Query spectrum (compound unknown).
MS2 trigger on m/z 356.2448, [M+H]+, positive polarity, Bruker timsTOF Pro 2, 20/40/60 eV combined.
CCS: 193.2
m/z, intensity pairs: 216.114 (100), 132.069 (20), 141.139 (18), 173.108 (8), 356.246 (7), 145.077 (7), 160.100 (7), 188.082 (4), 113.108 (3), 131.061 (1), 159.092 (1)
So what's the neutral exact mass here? 355.2372
Any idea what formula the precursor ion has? C20H30N5O+
What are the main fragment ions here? 216.114 C12H14N3O+, 188.082 C10H10N3O+, 173.108 C11H13N2+, 160.100 C10H12N2+, 145.077 C9H9N2+, 141.139 C8H17N2+, 132.069 C8H8N2+, 113.108 C6H13N2+
Ion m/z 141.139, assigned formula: C8H17N2+
Mass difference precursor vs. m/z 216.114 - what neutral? C8H16N2
What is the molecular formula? C20H29N5O
Count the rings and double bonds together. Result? 9
What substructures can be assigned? tertiary amine; urea; benzene ring; pyrrolidine; imidazole
Q: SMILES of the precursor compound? CCn1c(CCNC(=O)N2CCC(N3CCCC3)C2)nc2ccccc21
